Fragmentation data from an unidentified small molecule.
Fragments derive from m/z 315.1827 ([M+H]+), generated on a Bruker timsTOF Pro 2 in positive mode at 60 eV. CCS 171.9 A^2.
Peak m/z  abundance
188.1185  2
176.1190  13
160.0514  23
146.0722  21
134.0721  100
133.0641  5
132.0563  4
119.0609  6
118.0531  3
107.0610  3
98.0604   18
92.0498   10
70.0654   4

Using [M+H]+, the arithmetic 315.1827 - 1.0073 gives 314.1754 Da for M.
There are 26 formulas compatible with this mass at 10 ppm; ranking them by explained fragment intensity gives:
C15H27N2O3P -1.6 ppm, 100%
C17H22N4O2 +3.7 ppm, 100%
C16H27ClN2O2 -2.2 ppm, 92%
C12H20F2N8 -7.9 ppm, 89%
Parsimony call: C17H22N4O2 (+3.7 ppm, RDBE 9) beats C15H27N2O3P, which covers the fragments equally but needs more heteroatom kinds.
Fragments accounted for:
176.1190 C10H14N3+, loss of C7H9NO2
160.0514 C8H6N3O+, loss of C9H17NO
146.0722 C8H8N3+, loss of C9H15NO2
134.0721 C7H8N3+, loss of C10H15NO2
98.0604 C5H8NO+, loss of C12H15N3O
Cleavage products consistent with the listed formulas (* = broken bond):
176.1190 *Nc1nc2ccccc2n1CCC
160.0514 *C(=O)Nc1nc2ccccc2n1*
146.0722 *Cn1c(N*)nc2ccccc21
134.0721 *Nc1nc2ccccc2n1*
Formula C17H22N4O2 - structure CCCn1c(NC(=O)C2CCN(C(C)=O)C2)nc2ccccc21.
Alternative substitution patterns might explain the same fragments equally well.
